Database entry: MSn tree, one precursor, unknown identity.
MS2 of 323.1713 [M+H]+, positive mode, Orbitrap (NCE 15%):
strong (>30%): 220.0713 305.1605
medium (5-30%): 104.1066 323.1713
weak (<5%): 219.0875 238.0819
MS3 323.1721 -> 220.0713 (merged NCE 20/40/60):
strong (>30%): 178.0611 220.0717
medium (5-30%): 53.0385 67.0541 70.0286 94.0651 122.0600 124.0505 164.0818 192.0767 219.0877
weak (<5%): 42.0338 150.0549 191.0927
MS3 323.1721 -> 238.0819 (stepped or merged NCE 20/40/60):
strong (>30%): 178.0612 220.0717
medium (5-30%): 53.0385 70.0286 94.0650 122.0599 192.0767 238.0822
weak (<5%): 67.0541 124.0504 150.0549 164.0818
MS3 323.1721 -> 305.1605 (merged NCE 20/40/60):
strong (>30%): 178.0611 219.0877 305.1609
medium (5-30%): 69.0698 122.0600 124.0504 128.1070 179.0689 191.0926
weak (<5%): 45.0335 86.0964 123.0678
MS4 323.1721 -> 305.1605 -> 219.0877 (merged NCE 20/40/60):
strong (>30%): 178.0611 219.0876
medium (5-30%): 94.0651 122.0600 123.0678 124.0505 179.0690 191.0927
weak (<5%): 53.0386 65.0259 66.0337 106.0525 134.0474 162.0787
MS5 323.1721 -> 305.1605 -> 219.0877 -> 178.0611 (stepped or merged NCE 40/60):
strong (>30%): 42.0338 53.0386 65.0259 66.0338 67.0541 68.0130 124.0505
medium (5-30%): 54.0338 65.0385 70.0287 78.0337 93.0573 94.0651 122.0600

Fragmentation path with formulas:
C15H23N4O4+ -(C5H13NO)-> C10H10N3O3+
C15H23N4O4+ -(H2O)-> C15H21N4O3+ -(C5H10O)-> C10H11N4O2+ -(C2H3N)-> C8H8N3O2+
Provide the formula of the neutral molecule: C15H22N4O4. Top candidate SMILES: Cc1[nH]c2cc(=O)[nH]n2c(=O)c1CCC(=O)NC(CO)C(C)C.
